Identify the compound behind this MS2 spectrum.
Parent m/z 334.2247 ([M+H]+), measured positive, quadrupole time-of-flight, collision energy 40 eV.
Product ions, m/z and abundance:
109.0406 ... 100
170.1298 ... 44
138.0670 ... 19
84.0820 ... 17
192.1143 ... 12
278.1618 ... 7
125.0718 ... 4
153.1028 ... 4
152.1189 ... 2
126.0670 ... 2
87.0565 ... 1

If [M+H]+ is correct, the neutral compound is 334.2247 - 1.0073 = 333.2174 Da.
The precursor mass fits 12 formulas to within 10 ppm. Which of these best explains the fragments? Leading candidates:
C14H28FN5O3 -0.6 ppm, 100%
C15H32N3O3P -2.1 ppm, 91%
C17H27N5O2 +2.8 ppm, 100%
Rather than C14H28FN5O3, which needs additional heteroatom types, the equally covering C17H27N5O2 is selected (+2.8 ppm, RDBE 7).
Taking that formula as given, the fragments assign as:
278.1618 C13H20N5O2+, loss of butene (C4H8)
192.1143 C10H14N3O+, loss of C7H14N2O
170.1298 C8H16N3O+, loss of C9H12N2O
138.0670 C6H8N3O+, loss of C11H20N2O
125.0718 C6H9N2O+, loss of C11H19N3O
109.0406 C5H5N2O+, loss of C12H23N3O
84.0820 C5H10N+, loss of C12H18N4O2; tetrahydropyridinium (piperidine type)
Assign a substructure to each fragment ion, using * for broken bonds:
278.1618 *n1nc(C(=O)N2CCC(N3CCNC3=O)CC2)cc1C
170.1298 *N1CCC(N2CCNC2=O)CC1
109.0406 *C(=O)c1cc(C)n(*)n1
84.0820 *C1CCN(*)CC1
Formula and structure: C17H27N5O2; Cc1cc(C(=O)N2CCC(N3CCNC3=O)CC2)nn1C(C)(C)C
